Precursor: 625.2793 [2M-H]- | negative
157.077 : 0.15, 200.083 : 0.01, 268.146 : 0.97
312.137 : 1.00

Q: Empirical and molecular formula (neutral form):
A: C17H19N3O3
Q: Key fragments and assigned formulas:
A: 312.137 C17H18N3O3-; 268.146 C16H18N3O-; 157.077 C10H9N2-
Q: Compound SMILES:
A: c1cc(-n2ccc(C)n2)ccc1C(=O)N1CCCC1CC(=O)O
Q: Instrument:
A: Bruker timsTOF Pro 2
Q: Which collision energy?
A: 20/40/60 eV combined
Q: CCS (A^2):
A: 242.9
